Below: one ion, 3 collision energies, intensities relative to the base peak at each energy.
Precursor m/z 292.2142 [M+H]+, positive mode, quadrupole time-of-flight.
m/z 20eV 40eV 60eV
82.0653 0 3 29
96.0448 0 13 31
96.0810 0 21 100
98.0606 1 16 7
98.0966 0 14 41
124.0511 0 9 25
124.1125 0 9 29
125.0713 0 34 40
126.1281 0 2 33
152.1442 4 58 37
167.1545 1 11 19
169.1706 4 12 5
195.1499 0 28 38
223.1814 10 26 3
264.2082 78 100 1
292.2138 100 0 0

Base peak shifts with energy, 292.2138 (C15H26N5O+) first, then 96.0810 (C6H10N+) at the top of the ramp.
Fragments	195.1499 C11H19N2O+; 169.1706 C10H21N2+; 167.1545 C10H19N2+; 152.1442 C10H18N+; 126.1281 C8H16N+; 124.1125 C8H14N+; 124.0511 C5H6N3O+; 98.0966 C6H12N+
Formula	C15H25N5O
Smiles	CN1CCC(C2CCN(C(=O)Cc3cnnn3C)C2)CC1
Name	2-(1-methyl-1H-1,2,3-triazol-5-yl)-1-[3-(1-methylpiperidin-4-yl)pyrrolidin-1-yl]ethan-1-one
